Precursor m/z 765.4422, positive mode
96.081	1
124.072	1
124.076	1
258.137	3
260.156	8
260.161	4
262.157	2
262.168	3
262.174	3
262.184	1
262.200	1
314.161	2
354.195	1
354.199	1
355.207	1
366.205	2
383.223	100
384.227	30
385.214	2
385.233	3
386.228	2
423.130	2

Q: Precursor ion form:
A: [2M+H]+
Q: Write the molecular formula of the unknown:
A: C22H27FN4O
Q: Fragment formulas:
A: 260.156 C15H19FN3+
Q: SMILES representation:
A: C1(C)(C)Cc2c(cnn2-c2ccccc2F)CN(C(=O)C2CC23CCNC3)C1
Q: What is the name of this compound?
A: 1-[1-(2-fluorophenyl)-7,7-dimethyl-1H,4H,5H,6H,7H,8H-pyrazolo[4,3-c]azepine-5-carbonyl]-5-azaspiro[2.4]heptane
Q: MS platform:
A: Bruker timsTOF Pro 2
Q: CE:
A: stepped 20/40/60 eV
Q: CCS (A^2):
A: 273.5
